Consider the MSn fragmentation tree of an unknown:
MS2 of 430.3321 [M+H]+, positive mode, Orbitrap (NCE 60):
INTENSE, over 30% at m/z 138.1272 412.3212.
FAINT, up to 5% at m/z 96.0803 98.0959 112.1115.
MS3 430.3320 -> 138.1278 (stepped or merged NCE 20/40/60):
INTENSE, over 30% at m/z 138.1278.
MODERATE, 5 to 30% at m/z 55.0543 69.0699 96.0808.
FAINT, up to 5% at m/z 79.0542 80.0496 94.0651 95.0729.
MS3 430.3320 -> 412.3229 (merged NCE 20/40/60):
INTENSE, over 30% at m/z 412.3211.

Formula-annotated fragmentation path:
C27H44NO3+ -(C18H28O3)-> C9H16N+
C27H44NO3+ -(H2O)-> C27H42NO2+
formula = C27H43NO3
class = Steroidal alkaloids
smiles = CC1CCC2N(C1)CC1C3CC4C(CC(=O)C5CC(O)CCC54C)C3CCC1C2(C)O
main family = Liliaceae
